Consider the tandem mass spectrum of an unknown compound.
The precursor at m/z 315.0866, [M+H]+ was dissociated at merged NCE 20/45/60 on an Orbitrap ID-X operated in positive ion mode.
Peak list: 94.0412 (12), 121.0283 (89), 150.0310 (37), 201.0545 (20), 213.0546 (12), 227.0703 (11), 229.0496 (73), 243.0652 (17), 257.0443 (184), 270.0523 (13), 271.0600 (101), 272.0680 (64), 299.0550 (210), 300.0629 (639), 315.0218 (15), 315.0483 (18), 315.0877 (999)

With [M+H]+ as the ion type, we get M = 315.0866 - 1.0073 = 314.0793.
Mass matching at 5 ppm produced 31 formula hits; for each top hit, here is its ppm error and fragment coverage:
C9H16ClFN4O5 0.0 ppm, 94%
C17H14O6 +0.9 ppm, 100%
C15H16F2O3S +1.6 ppm, 98%
Consensus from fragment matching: C17H14O6 (+0.9 ppm error, RDBE 11).
Fragment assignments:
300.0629 C16H12O6+, loss of a methyl radical (CH3)
299.0550 C16H11O6+, loss of CH4
272.0680 C15H12O5+, loss of C2H3O
271.0600 C15H11O5+, loss of C2H4O
257.0443 C14H9O5+, loss of C3H6O
Identified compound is Kumatakenin; C17H14O6; COc1cc(O)c2c(=O)c(OC)c(-c3ccc(O)cc3)oc2c1
What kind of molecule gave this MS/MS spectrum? Phenylpropanoids and polyketides / Flavonoids
What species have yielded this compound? Glycyrrhiza glabra, Chiliadenus iphionoides and others
